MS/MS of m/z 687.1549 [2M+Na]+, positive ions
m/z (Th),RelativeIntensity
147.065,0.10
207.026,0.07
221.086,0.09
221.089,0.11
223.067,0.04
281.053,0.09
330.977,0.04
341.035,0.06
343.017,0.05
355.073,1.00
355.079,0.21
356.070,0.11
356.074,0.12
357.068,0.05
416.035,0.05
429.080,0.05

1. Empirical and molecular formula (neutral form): C16H16N2O4S
2. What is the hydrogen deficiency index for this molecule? 10
3. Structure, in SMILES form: NS(=O)(=O)c1ccc(C(=O)NC2CCOc3ccccc32)cc1
4. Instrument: Bruker timsTOF Pro 2
5. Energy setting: 40 eV
6. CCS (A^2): 243.4
